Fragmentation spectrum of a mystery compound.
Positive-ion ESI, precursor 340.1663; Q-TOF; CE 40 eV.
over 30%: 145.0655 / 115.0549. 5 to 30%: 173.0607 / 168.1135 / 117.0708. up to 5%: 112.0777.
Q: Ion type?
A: [M+H-NH3]+
Q: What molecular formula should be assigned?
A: C19H24N4O3
Q: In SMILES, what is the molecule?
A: COc1cccc2c1CCC2(N)C(=O)N1CCC(c2nc(C)no2)CC1
Q: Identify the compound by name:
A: 4-methoxy-1-[4-(3-methyl-1,2,4-oxadiazol-5-yl)piperidine-1-carbonyl]-2,3-dihydro-1H-inden-1-amine
